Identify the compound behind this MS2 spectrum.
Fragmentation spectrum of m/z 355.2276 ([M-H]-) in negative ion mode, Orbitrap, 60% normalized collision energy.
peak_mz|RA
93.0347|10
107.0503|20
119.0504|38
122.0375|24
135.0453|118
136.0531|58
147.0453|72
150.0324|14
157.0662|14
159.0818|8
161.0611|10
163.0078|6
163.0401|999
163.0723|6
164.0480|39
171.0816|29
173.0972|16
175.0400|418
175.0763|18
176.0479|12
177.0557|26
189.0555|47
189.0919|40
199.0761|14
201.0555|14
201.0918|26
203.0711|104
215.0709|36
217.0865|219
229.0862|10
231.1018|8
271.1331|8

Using [M-H]-, the arithmetic 355.2276 + 1.0073 gives 356.2349 Da for M.
Note: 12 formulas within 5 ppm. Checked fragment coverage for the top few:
C21H34F2S -0.1 ppm, 79%
C23H32O3 -0.8 ppm, 100%
C15H34ClFN4O2 -1.6 ppm, 71%
C18H33ClN4O +1.6 ppm, 36%
C18H35F3OS -3.4 ppm, 44%
C21H34F2S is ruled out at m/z 135.0453, a fragment that C23H32O3 explains as C8H7O2-.
The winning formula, C23H32O3, shows a -0.8 ppm deviation and RDBE 8.
What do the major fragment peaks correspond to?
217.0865 C13H13O3-, loss of C10H18
203.0711 C12H11O3-, loss of C11H20
163.0401 C9H7O3-, loss of C14H24
147.0453 C9H7O2-, loss of C14H24O
135.0453 C8H7O2-, loss of C15H24O
Bond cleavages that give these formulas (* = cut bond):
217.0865 *CC(C)=CCc1c(O)cc(C)c(C=O)c1O
203.0711 *C(C)=CCc1c(O)cc(C)c(C=O)c1O
163.0401 *Cc1c(O)cc(C)c(C=O)c1O
Pretty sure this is Ilicicolin B, C23H32O3, SMILES CC(C)=CCCC(C)=CCCC(C)=CCc1c(O)cc(C)c(C=O)c1O.
